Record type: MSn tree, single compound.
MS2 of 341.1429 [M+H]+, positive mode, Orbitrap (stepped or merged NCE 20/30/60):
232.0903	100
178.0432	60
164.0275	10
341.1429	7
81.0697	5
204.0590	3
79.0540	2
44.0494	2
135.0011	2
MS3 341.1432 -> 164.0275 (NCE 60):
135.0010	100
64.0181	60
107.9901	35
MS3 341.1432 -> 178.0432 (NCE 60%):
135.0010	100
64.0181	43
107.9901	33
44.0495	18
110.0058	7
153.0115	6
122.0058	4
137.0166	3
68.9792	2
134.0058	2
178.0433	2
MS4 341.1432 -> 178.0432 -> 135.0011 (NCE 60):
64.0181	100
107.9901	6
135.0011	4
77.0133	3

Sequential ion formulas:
C18H21N4OS+ -(C11H15NO)-> C7H6N3S+
C18H21N4OS+ -(C10H13NO)-> C8H8N3S+ -(C2H5N)-> C6H3N2S+
MolecularFormula: C18H20N4OS. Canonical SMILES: Cc1cccc(OCC2CCCN(c3ncnc4ccsc34)C2)n1.
